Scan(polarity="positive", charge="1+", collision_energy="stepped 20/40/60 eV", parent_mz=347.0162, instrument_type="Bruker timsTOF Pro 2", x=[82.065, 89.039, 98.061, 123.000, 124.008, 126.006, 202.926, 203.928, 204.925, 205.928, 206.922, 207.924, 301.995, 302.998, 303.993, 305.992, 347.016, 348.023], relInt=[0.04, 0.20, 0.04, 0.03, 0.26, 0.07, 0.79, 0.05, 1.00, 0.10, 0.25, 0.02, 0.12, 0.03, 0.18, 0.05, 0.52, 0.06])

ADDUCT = [M+H]+
NEUTRAL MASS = 346.0084
PRECURSOR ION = C13H17BrClN2O2+
FRAGMENTS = 202.926 C7H5BrCl+; 124.008 C7H5Cl+; 89.039 C7H5+
FORMULA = C13H16BrClN2O2
RDBE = 6
GROUPS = amide; alcohol; tertiary amine; benzene ring; piperidine; aryl chloride; aryl bromide
SMILES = NC(=O)C1(O)CCCN(Cc2cc(Br)ccc2Cl)C1
